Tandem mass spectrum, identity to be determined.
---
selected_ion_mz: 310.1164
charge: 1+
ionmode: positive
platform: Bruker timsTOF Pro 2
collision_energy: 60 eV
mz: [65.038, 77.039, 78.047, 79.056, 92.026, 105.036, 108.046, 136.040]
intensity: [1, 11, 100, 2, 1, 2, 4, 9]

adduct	[M+Na]+
formula	C15H17N3O3
smiles	c1(C)cc(CN(Cc2ccccc2[N+](=O)[O-])C2CC2)no1
